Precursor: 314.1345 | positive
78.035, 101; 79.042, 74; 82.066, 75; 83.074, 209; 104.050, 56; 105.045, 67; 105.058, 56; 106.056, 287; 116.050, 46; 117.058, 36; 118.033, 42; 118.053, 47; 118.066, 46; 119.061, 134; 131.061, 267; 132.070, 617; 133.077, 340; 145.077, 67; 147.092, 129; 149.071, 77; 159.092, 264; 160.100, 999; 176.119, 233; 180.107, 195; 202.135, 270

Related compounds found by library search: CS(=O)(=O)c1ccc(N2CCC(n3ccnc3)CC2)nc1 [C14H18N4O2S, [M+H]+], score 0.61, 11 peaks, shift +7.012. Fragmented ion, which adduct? [M+H]+. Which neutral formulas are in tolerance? C16H24ClNOS (+1.6 ppm), C8H20ClN7O4 (+2.2 ppm), C14H20FN3O2S (+3.8 ppm), C13H19F4NO3 (-9.2 ppm); 36 CHNOPSFCl formulas within 10 ppm. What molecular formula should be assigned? C14H20FN3O2S. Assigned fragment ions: 160.100 C10H12N2+, 118.053 C7H6N2+, 118.033 C4H8NOS+, 117.058 C8H7N+, 83.074 C5H9N+, 82.066 C5H8N+. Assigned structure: c1(S(=O)(=O)N2CCCC2)ccnc(N2CCCC(F)C2)c1. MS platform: Bruker timsTOF Pro 2. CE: 60 eV.
